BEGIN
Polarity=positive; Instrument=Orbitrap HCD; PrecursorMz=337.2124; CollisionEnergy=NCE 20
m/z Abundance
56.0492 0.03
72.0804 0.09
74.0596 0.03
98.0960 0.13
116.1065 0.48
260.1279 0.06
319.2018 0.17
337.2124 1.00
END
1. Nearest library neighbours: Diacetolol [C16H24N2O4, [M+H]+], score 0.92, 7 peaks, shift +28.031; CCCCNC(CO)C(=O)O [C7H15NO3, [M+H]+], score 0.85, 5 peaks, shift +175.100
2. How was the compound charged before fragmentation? [M+H]+
3. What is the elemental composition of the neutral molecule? C18H28N2O4
4. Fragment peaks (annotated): 319.2018 C18H27N2O3+, 116.1065 C6H14NO+, 98.0960 C6H12N+
5. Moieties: amide, ketone, alcohol, secondary amine, benzene ring
6. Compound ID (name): acebutolol
7. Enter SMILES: CCCC(=O)Nc1ccc(OCC(O)CNC(C)C)c(C(C)=O)c1
